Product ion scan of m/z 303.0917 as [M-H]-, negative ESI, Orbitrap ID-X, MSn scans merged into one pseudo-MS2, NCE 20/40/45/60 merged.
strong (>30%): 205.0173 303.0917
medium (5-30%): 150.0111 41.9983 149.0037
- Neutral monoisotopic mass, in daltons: 304.0979
- Major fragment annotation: 205.0173 C10H6ClN2O-, 150.0111 C8H5ClN-, 149.0037 C8H4ClN-, 41.9983 CNO-
- Label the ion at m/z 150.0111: C8H5ClN-
- Anyone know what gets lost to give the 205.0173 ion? C6H10O
- Provide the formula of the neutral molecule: C16H17ClN2O2
- Structure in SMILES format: O=C(c1cc2ccc(Cl)cc2[nH]1)N1CC(C2CCOC2)C1
